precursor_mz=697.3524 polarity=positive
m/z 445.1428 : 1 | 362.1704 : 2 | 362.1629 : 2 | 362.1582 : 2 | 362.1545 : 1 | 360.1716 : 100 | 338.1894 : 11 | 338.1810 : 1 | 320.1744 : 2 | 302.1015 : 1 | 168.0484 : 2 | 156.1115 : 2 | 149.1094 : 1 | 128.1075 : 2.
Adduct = [2M+Na]+
Formula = C17H27N3O2S
Fragments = 360.1716 C17H27N3NaO2S+
Smiles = s1c(C(=O)N2CCN(C3CCCC3O)CC2)cnc1C(C)(C)C
Instrument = Bruker timsTOF Pro 2
Collision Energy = 20/40/60 eV combined
Ccs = 271.6
